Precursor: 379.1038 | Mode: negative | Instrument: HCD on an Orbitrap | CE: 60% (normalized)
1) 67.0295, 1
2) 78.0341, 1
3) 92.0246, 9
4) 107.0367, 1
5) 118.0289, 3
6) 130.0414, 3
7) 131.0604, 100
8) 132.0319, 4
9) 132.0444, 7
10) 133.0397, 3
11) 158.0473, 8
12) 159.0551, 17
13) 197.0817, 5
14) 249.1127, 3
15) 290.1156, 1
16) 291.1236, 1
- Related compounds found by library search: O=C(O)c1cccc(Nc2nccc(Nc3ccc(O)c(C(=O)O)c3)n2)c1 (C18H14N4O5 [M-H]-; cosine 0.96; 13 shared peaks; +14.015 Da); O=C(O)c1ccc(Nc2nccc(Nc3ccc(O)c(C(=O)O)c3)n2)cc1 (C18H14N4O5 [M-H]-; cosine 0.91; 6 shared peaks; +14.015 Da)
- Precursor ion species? [M-H]-
- Molecular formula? C19H16N4O5
- Peak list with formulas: 132.0444 C8H6NO-, 118.0289 C7H4NO-, 92.0246 C4H2N3-
- The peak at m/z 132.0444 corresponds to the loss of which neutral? C11H9N3O4
- Groups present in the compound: carboxylic acid; phenol; aniline nitrogen; benzene ring; pyrimidine
- Connectivity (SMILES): O=C(O)Cc1ccc(Nc2nccc(Nc3ccc(O)c(C(=O)O)c3)n2)cc1
